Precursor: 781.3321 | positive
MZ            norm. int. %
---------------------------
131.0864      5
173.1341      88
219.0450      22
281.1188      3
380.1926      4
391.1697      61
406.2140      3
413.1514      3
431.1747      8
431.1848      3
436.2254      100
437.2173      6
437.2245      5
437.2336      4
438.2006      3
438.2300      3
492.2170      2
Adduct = [2M+H]+
Formula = C20H26N2O4S
Precursor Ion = C40H53N4O8S2+
Groups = amide; sulfonamide; benzene ring; furan
Smiles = O=S(=O)(c1cc(C(=O)NC2CCCc3ccc(C(C)C)cc32)co1)N(C)C
Instrument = Bruker timsTOF Pro 2
Collision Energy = 20/40/60 eV combined
Ccs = 267.6
